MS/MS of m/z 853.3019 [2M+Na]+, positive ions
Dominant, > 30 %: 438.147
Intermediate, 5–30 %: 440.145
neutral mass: 415.1566
formula: C21H25N3O4S
precursor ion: C42H50N6NaO8S2+
instrument: Bruker timsTOF Pro 2
collision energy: 20/40/60 eV combined
ccs: 260.9
